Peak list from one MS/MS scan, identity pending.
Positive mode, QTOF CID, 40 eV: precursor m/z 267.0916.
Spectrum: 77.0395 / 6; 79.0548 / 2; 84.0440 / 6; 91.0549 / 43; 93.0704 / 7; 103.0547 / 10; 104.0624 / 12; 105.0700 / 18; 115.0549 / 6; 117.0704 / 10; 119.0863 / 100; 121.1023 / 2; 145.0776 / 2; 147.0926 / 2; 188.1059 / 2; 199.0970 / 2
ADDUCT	[M+H]+
PRECURSOR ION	C11H15N4O2S+
FRAGMENTS	119.0863 C9H11+, 105.0700 C8H9+, 104.0624 C8H8+
FORMULA	C11H14N4O2S
SMILES	Cc1cc(C)c(S(=O)(=O)Nc2ncn[nH]2)c(C)c1
